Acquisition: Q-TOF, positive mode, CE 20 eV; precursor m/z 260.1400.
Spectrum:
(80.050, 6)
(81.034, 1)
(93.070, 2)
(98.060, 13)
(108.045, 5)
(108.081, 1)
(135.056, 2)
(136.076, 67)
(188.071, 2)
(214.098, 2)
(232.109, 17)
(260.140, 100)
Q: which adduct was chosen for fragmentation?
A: [M+H]+
Q: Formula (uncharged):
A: C14H17N3O2
Q: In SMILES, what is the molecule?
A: CCOc1cccc(Cn2cnc(CC)cc2=O)n1
